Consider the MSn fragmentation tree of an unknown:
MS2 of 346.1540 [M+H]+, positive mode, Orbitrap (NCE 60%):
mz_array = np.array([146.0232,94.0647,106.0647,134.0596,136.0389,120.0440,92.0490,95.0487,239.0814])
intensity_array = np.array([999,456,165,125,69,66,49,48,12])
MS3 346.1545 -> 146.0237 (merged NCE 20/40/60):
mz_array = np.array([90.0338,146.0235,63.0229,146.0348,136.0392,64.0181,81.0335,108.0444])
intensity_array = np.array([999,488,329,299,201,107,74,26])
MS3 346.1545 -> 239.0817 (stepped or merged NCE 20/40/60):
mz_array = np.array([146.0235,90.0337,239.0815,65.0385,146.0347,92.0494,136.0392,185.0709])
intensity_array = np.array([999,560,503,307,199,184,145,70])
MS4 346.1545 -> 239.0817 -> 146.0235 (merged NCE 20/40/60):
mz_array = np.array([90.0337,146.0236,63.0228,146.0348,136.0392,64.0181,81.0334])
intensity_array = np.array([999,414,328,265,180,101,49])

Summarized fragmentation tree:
C21H20N3O2+ -(C13H16N2)-> C8H4NO2+
C21H20N3O2+ -(C7H9N)-> C14H11N2O2+ -(C6H7N)-> C8H4NO2+
Chemical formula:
C21H19N3O2
Connectivity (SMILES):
CN(C(=O)c1cccc(NC(=O)Nc2ccccc2)c1)c1ccccc1
